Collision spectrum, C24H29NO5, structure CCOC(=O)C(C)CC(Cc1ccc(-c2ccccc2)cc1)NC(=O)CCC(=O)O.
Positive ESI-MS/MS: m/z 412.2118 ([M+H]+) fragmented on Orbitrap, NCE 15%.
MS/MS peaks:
[266.1534:100] <C18H20NO+>
[295.1690:2] <C20H23O2+>
[348.1591:13] <C22H22NO3+>
[366.1694:7] <C22H24NO4+>
[412.2119:5] <C24H30NO5+>
